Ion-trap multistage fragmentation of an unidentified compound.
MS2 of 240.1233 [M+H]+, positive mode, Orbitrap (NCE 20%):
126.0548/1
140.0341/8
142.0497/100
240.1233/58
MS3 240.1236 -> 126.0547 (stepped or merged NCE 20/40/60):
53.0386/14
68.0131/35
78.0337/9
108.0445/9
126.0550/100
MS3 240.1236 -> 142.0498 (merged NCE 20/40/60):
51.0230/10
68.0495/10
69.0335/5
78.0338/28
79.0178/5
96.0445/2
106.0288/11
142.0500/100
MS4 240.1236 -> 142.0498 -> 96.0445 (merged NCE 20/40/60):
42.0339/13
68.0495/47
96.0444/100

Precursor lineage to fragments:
C12H18NO4+ -(C6H10O2)-> C6H8NO2+
C12H18NO4+ -(C6H10O)-> C6H8NO3+ -(CH2O2)-> C5H6NO+
Formula	C12H17NO4
Class	Hydropyridines
Smiles	Cc1cc2c(c(=O)[nH]1)OC(C(O)CC(C)C)O2
Name	Dihydroisoflavipucine
Reported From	Aspergillus terreus
